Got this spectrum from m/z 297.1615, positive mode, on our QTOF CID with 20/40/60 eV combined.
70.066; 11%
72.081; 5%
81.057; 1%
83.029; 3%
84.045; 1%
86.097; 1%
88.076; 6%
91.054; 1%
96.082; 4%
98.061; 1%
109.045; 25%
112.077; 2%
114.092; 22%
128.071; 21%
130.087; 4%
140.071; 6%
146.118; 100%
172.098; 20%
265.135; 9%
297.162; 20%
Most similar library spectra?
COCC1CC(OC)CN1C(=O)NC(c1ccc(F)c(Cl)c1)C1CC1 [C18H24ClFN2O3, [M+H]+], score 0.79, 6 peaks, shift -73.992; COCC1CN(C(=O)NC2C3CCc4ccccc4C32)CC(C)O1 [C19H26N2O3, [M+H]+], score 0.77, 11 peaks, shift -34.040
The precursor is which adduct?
[M+H]+
Best-fit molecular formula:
C15H21FN2O3
Determine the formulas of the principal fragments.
172.098 C8H14NO3+; 146.118 C7H16NO2+; 128.071 C6H10NO2+; 114.092 C6H12NO+; 109.045 C7H6F+
Which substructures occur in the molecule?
methoxy, urea, benzene ring, morpholine, aryl fluoride
What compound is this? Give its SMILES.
C(OC)C1CN(C(=O)NCc2cccc(F)c2)CC(C)O1
